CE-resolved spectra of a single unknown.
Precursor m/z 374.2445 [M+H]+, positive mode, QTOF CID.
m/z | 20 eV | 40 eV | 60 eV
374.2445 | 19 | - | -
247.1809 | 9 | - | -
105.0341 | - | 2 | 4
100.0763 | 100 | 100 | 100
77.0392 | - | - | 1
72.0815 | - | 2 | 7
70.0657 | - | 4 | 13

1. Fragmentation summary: 100.0763 C5H10NO+; 70.0657 C4H8N+
2. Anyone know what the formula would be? C21H31N3O3
3. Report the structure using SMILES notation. c1(C(=O)N2CCC(N(CCC)C(=O)C3COCCN3C)CC2)ccccc1
